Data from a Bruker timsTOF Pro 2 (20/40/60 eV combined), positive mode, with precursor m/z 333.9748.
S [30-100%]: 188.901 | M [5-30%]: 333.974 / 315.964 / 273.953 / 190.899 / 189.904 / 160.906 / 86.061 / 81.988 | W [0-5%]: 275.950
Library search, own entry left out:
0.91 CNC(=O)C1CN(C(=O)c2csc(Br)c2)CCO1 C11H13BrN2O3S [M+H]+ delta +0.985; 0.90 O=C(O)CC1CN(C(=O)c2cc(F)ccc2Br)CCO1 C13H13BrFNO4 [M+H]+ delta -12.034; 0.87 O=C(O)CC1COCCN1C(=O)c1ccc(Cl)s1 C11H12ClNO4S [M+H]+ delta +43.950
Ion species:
[M+H]+
Which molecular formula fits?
C11H12BrNO4S
Annotate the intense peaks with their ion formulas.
315.964 C11H11BrNO3S+, 273.953 C9H9BrNO2S+, 188.901 C5H2BrOS+, 86.061 C4H8NO+, 81.988 C4H2S+
Resolved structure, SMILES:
O=C(O)CC1COCCN1C(=O)c1csc(Br)c1
